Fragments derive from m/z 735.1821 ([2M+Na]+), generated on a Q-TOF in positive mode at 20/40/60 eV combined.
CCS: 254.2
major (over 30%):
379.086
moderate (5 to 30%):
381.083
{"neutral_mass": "356.0961", "formula": "C16H21ClN2O3S", "precursor_ion": "C32H42Cl2N4NaO6S2+"}
